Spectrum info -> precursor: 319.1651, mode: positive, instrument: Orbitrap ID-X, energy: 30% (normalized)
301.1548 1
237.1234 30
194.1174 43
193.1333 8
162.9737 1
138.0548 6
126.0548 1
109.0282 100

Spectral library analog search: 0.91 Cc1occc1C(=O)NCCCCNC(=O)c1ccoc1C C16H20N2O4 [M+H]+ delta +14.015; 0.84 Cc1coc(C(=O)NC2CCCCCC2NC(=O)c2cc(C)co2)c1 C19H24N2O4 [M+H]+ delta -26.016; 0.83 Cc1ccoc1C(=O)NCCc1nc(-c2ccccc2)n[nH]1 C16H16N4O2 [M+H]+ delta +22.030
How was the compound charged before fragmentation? [M+H]+
neutral_monoisotopic_mass: 318.1580
Candidate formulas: C17H22N2O4 (-0.4 ppm), C13H26F3O3P (+2.1 ppm), C14H23FN2O5 (-4.0 ppm); 18 CHNOPSFCl formulas within 5 ppm
Neutral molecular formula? C17H22N2O4
Product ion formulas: 237.1234 C12H17N2O3+, 194.1174 C11H16NO2+, 109.0282 C6H5O2+
Which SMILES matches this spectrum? N(CC(C)(C)CNC(=O)c1ccc(C)o1)C(=O)c1ccc(C)o1
